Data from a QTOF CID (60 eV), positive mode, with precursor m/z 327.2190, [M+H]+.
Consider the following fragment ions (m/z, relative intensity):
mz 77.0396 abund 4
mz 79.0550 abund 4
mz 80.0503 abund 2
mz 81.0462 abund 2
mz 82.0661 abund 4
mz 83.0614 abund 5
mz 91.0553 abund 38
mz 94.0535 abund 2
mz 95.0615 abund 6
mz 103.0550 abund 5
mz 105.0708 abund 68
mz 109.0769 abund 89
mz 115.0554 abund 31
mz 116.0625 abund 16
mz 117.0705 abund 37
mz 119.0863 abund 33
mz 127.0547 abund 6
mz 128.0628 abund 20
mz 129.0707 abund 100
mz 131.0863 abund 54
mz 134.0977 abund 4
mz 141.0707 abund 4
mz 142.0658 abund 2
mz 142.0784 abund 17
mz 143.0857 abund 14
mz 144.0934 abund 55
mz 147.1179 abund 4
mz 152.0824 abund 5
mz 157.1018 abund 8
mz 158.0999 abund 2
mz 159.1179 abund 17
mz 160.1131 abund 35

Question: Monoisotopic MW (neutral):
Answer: 326.2107
Question: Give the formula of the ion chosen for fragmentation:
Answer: C19H27N4O+
Question: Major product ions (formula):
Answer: 160.1131 C11H14N+; 144.0934 C11H12+; 131.0863 C10H11+; 129.0707 C10H9+; 117.0705 C9H9+; 109.0769 C6H9N2+; 105.0708 C8H9+; 91.0553 C7H7+
Question: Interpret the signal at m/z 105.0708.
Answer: C8H9+
Question: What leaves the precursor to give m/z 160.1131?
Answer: C8H13N3O
Question: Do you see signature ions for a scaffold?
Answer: 91.0553 = benzyl/tropylium
Question: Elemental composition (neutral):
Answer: C19H26N4O
Question: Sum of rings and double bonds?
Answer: 9
Question: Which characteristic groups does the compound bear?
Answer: urea, benzene ring, pyrazole
Question: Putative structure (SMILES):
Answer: CC(C)c1cccc2c1CCN(C(=O)NCCc1ccnn1C)C2
